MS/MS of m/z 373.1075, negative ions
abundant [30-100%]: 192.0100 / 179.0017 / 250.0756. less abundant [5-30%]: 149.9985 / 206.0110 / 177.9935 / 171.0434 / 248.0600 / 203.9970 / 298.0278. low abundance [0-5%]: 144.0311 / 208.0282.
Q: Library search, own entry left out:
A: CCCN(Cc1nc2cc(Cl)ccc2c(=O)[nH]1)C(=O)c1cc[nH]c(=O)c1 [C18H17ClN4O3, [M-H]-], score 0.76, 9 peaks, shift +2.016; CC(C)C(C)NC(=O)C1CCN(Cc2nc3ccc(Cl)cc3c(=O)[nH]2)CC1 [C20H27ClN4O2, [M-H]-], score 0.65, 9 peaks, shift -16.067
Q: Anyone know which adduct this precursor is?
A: [M-H]-
Q: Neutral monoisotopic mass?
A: 374.1146
Q: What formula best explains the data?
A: C18H19ClN4O3
Q: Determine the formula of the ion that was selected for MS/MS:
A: C18H18ClN4O3-
Q: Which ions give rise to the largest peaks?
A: 250.0756 C12H13ClN3O-, 248.0600 C12H11ClN3O-, 206.0110 C9H5ClN3O-, 179.0017 C8H4ClN2O-, 177.9935 C8H3ClN2O-
Q: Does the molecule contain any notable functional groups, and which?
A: amide; benzene ring; pyrimidine; aryl chloride
Q: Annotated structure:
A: CCCN(Cc1nc2cc(Cl)ccc2c(=O)[nH]1)C(=O)c1c(C)noc1C
Q: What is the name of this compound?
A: N-[(7-chloro-4-oxo-3,4-dihydroquinazolin-2-yl)methyl]-3,5-dimethyl-N-propyl-1,2-oxazole-4-carboxamide
Q: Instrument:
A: Bruker timsTOF Pro 2
Q: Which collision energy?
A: 60 eV
Q: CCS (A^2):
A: 187.8
